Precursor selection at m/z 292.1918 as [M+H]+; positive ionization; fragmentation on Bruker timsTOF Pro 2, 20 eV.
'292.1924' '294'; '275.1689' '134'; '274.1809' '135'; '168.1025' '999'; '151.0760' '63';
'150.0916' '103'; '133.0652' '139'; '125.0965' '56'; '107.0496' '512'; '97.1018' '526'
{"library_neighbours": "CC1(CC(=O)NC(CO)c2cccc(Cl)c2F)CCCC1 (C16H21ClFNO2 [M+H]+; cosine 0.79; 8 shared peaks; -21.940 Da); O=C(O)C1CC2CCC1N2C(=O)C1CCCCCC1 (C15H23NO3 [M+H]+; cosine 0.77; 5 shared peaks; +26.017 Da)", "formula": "C17H25NO3", "smiles": "O=C(NC(CO)Cc1ccc(O)cc1)C1CCCCCC1"}
